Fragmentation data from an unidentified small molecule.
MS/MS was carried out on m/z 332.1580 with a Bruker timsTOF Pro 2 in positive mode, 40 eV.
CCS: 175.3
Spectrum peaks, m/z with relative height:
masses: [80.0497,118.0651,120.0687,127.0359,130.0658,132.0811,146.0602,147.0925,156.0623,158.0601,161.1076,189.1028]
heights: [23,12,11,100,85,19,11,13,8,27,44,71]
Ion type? [M+H]+
Precursor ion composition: C18H20F2N3O+
So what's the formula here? C18H19F2N3O
List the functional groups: lactam, secondary amine, benzene ring, pyridine, aryl fluoride
Elucidated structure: c1cc(C2C(CNCc3cccc(F)c3F)CC(=O)N2C)ccn1
